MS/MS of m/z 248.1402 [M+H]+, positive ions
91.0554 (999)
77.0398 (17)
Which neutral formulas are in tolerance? C10H18FN3O3 (-1.2 ppm), C11H22NO3P (-3.3 ppm), C13H17N3O2 (+3.4 ppm), C12H22ClNO2 (-4.0 ppm), C8H18ClN7 (+6.9 ppm); 6 CHNOPSFCl formulas within 10 ppm
Which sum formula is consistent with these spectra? C13H17N3O2
Which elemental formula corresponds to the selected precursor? C13H18N3O2+
Identify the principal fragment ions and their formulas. 91.0554 C7H7+
Functional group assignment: methoxy, benzene ring
Structure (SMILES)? CCCc1nnc(NCc2ccccc2OC)o1
Instrument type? Bruker timsTOF Pro 2
Which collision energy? 60 eV
Collision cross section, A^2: 156.7
